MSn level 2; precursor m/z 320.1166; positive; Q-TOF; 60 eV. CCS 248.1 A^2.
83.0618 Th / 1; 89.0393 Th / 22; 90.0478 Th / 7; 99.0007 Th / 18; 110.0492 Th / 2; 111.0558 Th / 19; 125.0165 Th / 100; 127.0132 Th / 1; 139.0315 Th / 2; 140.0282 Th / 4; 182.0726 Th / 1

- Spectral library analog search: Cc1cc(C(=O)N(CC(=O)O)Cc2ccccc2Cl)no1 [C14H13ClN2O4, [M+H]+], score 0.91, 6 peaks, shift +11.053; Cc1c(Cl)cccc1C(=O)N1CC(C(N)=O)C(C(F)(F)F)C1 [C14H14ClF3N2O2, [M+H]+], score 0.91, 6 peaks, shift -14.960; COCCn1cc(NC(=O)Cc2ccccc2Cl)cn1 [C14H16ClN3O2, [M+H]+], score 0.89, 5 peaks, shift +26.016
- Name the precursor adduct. [M+H]+
- Possible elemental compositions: C16H18ClN3O2 (+1.8 ppm), C13H22Cl2F3N (+3.7 ppm), C11H18ClF4N3O (+5.9 ppm), C9H12F3N9O (-7.4 ppm); 54 CHNOPSFCl formulas within 10 ppm
- Best-fit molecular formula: C16H18ClN3O2
- Fragment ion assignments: 125.0165 C7H6Cl+; 111.0558 C5H7N2O+; 90.0478 C7H6+; 89.0393 C7H5+
- Structurally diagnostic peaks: 125.0165 = chlorobenzyl
- Structure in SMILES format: COc1nccc(C(=O)N(Cc2cccc(Cl)c2)C(C)C)n1
- Exam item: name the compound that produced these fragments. N-[(3-chlorophenyl)methyl]-2-methoxy-N-(propan-2-yl)pyrimidine-4-carboxamide
